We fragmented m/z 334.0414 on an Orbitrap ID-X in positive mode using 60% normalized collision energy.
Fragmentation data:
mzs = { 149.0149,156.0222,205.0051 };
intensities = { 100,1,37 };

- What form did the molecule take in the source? [M+H]+
- Neutral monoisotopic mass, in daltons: 333.0339
- Formulas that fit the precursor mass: C15H12ClN3O2S (+0.7 ppm), C18H5F2N3O2 (-2.6 ppm), C10H7ClF3N7O (-3.4 ppm); 45 CHNOPSFCl formulas within 5 ppm
- Anyone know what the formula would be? C15H12ClN3O2S
- Calculated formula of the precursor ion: C15H13ClN3O2S+
- Which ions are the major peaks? 205.0051 C11H6ClO2+; 149.0149 C9H6Cl+
- Present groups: amide, benzene ring, furan, aryl chloride
- Structure, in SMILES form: CCc1nnc(NC(=O)c2ccc(-c3ccccc3Cl)o2)s1
- Identify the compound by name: 5-(2-chlorophenyl)-N-(5-ethyl-1,3,4-thiadiazol-2-yl)furan-2-carboxamide
